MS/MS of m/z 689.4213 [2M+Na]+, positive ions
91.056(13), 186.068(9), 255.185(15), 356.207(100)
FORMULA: C17H27N5O2
SMILES: CC1CC(N2CCOCC2)CN1C(=O)NC1CCCn2nccc21
INSTRUMENT: Bruker timsTOF Pro 2
COLLISION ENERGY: 60 eV
CCS: 258.9
